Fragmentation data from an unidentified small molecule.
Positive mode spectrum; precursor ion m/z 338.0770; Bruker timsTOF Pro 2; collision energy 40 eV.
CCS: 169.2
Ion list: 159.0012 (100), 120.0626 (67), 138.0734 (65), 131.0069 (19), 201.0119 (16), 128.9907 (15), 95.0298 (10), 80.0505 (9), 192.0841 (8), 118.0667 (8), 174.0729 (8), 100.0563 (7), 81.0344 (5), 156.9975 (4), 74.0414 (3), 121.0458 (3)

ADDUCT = [M+H]+
FORMULA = C14H15ClF3NO3
SMILES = O=C(CCOc1ccc(Cl)c(F)c1)N1CC(F)(F)CC1CO
NAME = 3-(4-chloro-3-fluorophenoxy)-1-[4,4-difluoro-2-(hydroxymethyl)pyrrolidin-1-yl]propan-1-one
